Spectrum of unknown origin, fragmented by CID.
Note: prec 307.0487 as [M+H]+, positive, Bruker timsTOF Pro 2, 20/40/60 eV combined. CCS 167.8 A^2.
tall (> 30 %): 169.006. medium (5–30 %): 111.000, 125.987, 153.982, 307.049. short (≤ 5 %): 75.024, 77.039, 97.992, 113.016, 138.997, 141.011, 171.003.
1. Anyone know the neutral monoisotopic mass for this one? 306.0407
2. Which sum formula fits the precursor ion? C14H12ClN2O4+
3. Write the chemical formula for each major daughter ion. 169.006 C8H6ClO2+, 153.982 C7H3ClO2+, 125.987 C6H3ClO+
4. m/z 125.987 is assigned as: C6H3ClO+
5. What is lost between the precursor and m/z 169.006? C6H6N2O2
6. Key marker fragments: 77.039 = phenyl
7. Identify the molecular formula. C14H11ClN2O4
8. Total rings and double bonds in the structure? 10
9. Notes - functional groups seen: amide; methoxy; nitro; benzene ring; aryl chloride
10. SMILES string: COc1cccc(Cl)c1C(=O)Nc1ccc([N+](=O)[O-])cc1
